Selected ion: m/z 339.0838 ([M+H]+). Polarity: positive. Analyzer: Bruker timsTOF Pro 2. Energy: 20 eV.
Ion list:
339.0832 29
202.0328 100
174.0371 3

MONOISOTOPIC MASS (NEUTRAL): 338.0759. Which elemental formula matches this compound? C15H18N2O3S2. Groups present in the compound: amide; sulfone; benzene ring; thiazole. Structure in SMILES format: Cc1nc(-c2cccc(C(=O)NC(C)CS(C)(=O)=O)c2)cs1. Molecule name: N-(1-methanesulfonylpropan-2-yl)-3-(2-methyl-1,3-thiazol-4-yl)benzamide.
